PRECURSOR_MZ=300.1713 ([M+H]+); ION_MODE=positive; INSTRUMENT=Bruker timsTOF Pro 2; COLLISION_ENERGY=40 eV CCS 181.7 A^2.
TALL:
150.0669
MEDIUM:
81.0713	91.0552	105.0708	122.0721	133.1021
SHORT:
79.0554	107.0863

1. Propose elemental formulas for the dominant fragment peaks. 150.0669 C7H8N3O+, 105.0708 C8H9+, 91.0552 C7H7+
2. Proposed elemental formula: C17H21N3O2
3. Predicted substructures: amide, lactam, pyridine
4. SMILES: O=C1CN(C(=O)C2CC2C2CCCCC2)c2ccncc2N1
